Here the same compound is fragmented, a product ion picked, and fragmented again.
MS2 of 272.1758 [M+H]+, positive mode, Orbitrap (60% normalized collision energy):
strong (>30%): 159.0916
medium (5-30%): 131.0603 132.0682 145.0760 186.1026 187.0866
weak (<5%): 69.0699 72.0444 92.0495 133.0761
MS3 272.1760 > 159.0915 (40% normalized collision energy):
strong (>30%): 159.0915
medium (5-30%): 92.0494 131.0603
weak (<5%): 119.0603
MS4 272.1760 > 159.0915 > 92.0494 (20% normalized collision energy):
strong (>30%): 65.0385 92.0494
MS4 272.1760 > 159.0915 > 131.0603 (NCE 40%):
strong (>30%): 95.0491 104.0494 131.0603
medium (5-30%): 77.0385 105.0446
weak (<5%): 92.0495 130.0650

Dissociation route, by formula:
C16H22N3O+ -(C6H11NO)-> C10H11N2+ -(C4H5N)-> C6H6N+
C16H22N3O+ -(C6H11NO)-> C10H11N2+ -(C2H4)-> C8H7N2+
What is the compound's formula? C16H21N3O
Give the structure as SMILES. O=C(CCCc1nc2ccccc2[nH]1)NC1CCCC1
